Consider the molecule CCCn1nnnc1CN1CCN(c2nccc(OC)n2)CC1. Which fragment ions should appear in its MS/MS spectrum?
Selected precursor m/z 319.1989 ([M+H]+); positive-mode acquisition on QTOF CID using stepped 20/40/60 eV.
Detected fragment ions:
intense | 152.0824 [C7H10N3O+] / 178.0981 [C9H12N3O+] / 207.1247 [C10H15N4O+]
moderate | 82.0652 [C5H8N+] / 109.0398 [C5H5N2O+] / 126.0666 [C5H8N3O+] / 319.1990 [C14H23N8O+]
faint | 95.0603 [C5H7N2+] / 96.0445 / 138.0667 [C6H8N3O+] / 150.0666 [C7H8N3O+] / 176.0825 [C9H10N3O+]
